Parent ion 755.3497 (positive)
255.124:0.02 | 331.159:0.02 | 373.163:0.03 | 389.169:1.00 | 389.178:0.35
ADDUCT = [2M+Na]+
FORMULA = C19H22N6O2
RDBE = 12
SMILES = O=C(N1CCCC1)N1CCC(c2nc(-c3ccn4cncc4c3)no2)CC1
INSTRUMENT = Bruker timsTOF Pro 2
COLLISION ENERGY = 40 eV
CCS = 264.6
